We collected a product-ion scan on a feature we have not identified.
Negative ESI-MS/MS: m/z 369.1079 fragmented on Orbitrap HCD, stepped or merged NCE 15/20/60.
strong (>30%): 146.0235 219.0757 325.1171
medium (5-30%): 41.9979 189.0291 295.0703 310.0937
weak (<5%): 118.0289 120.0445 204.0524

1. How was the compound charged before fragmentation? [M-H]-
2. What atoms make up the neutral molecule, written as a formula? C19H18N2O6
3. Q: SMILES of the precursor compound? c1cc(C(NC(=O)c2cc3c(OC)ccc(OC)c3[nH]2)C(=O)O)ccc1O
